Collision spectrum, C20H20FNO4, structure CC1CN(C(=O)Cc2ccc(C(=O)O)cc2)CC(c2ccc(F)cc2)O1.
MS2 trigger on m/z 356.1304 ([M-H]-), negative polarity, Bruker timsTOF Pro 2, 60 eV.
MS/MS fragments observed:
150.0719 [13]
148.0572 [6]
146.0404 [5]
137.0407 [62]
135.0244 [25]
134.0406 [12]
119.0302 [32]
117.0344 [100]
109.0461 [10]
95.0307 [15]
91.0559 [18]
89.0393 [4]
Ion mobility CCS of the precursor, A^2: 186.9
